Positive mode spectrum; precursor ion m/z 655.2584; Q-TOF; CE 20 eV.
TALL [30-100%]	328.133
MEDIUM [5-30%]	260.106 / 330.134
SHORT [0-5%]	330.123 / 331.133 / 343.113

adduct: [2M+H]+
precursor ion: C28H43N6O8S2+
formula: C14H21N3O4S
smiles: CCC1C(=O)NCCN1S(=O)(=O)N1CCCC1c1ccco1
